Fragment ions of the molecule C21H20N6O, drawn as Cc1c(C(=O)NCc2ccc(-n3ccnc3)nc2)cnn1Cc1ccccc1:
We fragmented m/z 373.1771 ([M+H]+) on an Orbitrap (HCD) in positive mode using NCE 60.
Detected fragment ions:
[65.038, 3];
[91.054, 100] C7H7+;
[131.060, 4];
[158.071, 5] C9H8N3+;
[159.079, 11] C9H9N3+;
[173.082, 4] C9H9N4+;
[199.087, 4] C12H11N2O+;
[201.077, 5] C10H9N4O+
